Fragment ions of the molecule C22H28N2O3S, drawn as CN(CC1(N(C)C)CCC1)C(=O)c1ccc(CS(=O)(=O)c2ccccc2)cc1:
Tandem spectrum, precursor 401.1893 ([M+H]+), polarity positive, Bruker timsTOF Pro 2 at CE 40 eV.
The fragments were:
84.0809 (8, C5H10N+), 90.0467 (5, C7H6+), 98.0966 (3, C6H12N+), 112.1126 (13, C7H14N+), 118.0417 (61, C8H6O+), 133.0290 (9), 187.1353 (2), 214.1230 (3, C14H16NO+), 215.1313 (100, C14H17NO+), 259.0430 (50, C14H11O3S+), 260.1888 (3, C16H24N2O+), 261.0423 (4), 356.1319 (13, C20H22NO3S+)
Ion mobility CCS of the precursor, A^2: 206.3
